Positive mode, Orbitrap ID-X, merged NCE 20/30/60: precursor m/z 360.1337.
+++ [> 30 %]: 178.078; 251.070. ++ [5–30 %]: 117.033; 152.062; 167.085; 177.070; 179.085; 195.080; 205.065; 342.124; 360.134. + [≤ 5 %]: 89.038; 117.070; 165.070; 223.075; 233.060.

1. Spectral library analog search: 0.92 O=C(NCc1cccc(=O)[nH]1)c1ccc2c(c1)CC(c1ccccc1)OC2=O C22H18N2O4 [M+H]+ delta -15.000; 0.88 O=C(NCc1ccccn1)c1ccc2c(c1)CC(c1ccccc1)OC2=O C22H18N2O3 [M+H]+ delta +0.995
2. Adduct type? [M+H]+
3. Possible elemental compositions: C13H18F5N3O3 (-1.1 ppm), C21H17N3O3 (-1.6 ppm), C10H19F2N5O7 (+3.3 ppm), C14H17N9OS (-3.5 ppm); 43 CHNOPSFCl formulas within 5 ppm
4. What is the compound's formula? C21H17N3O3
5. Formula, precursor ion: C21H18N3O3+
6. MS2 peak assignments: 342.124 C21H16N3O2+; 251.070 C16H11O3+; 205.065 C15H9O+; 195.080 C14H11O+; 179.085 C14H11+; 178.078 C14H10+; 177.070 C14H9+; 167.085 C13H11+
7. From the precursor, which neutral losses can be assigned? H2O (water) to 342.124
8. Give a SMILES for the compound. O=C(NCc1ncccn1)c1ccc2c(c1)CC(c1ccccc1)OC2=O
